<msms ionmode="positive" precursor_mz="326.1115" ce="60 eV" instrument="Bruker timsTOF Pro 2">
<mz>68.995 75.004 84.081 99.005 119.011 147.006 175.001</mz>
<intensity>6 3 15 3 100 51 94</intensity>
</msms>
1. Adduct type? [M+H]+
2. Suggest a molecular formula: C15H14F3N3O2
3. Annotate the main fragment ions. 175.001 C7H2F3O2+; 147.006 C6H2F3O+; 119.011 C5H2F3+
4. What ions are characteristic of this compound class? 84.081 = tetrahydropyridinium (piperidine type)
5. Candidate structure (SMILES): O=C(c1cc(F)c(F)c(O)c1F)N1CCCC(n2cccn2)C1
